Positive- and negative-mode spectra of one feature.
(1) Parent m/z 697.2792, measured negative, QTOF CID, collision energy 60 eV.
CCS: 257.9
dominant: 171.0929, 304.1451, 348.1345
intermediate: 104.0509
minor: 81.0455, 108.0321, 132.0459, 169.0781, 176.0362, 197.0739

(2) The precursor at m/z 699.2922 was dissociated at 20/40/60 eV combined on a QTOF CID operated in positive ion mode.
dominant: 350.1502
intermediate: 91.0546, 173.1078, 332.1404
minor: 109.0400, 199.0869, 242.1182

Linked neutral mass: 349.1432 from 697.2792 as [2M-H]-; 349.1425 from 699.2922 as [2M+H]+
What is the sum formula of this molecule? C20H19N3O3
Q: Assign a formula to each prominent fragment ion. from the [2M+H]+ precursor, 350.1502 C20H20N3O3+; 332.1404 C20H18N3O2+; 173.1078 C11H13N2+; 91.0546 C7H7+
Deduced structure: c1(Cn2ncc(C(=O)NCc3cccc(C(=O)O)c3)c2C)ccccc1
